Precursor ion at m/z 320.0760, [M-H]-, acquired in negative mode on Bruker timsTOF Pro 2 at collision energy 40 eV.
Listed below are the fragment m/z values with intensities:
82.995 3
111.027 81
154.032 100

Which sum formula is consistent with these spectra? C16H16FNO3S
Determine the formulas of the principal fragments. 154.032 C7H8NOS-, 111.027 C6H7S-
Any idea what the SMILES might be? CCc1ccsc1C(=O)NCC(C(=O)O)c1ccc(F)cc1
